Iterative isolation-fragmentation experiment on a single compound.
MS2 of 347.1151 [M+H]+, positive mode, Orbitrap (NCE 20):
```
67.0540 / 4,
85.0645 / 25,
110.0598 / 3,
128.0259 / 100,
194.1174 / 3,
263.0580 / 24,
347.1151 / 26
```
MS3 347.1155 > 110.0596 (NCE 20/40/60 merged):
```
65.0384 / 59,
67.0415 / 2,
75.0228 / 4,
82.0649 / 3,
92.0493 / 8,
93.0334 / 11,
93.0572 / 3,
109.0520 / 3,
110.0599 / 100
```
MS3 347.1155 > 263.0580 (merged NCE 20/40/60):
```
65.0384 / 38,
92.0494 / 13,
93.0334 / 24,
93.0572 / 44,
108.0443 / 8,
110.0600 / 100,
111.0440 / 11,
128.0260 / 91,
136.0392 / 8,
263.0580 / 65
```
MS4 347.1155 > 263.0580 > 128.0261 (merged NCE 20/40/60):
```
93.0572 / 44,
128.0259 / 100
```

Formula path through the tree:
C18H20ClN2O3+ -(C12H12ClNO2)-> C6H8NO+
C18H20ClN2O3+ -(C5H8O)-> C13H12ClN2O2+ -(C7H5NO2)-> C6H7ClN+
What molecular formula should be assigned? C18H19ClN2O3. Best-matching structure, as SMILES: O=C(Nc1ccc(Cl)cc1)Nc1cccc(OCC2CCCO2)c1.
